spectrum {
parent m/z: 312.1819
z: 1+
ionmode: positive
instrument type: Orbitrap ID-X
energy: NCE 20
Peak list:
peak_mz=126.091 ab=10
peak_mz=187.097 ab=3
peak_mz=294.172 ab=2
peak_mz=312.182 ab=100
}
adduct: [M+H]+
neutral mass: 311.1746
formula: C17H21N5O
fragments: 187.097 C10H11N4+, 126.091 C7H12NO+
smiles: C(C)(CN1CCCC1=O)Nc1cc(-c2ccccn2)nc(C)n1
